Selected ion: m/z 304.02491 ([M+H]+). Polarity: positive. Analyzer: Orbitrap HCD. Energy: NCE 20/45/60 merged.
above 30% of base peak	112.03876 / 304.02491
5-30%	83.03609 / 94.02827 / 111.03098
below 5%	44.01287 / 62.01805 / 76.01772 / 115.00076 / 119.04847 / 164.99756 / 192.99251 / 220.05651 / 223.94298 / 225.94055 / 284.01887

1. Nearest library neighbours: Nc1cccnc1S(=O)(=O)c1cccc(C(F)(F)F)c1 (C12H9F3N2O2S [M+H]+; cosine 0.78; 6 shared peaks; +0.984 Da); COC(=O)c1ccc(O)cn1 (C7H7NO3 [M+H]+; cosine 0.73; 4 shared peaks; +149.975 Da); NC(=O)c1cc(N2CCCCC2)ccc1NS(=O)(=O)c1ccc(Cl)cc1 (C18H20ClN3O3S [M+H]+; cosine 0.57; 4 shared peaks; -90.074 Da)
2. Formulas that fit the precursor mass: C12H8F3NO3S (-0.2 ppm), C9H6F5NO5 (+3.4 ppm), C15H7F2NO2S (+3.6 ppm); 30 CHNOPSFCl formulas within 5 ppm
3. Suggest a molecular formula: C12H8F3NO3S
4. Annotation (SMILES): O=S(=O)(c1cccc(C(F)(F)F)c1)c1ccc(O)cn1
